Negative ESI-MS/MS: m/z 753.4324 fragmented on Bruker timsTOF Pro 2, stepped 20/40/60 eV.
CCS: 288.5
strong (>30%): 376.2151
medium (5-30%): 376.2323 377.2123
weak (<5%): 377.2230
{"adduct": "[2M-H]-", "formula": "C22H27N5O"}
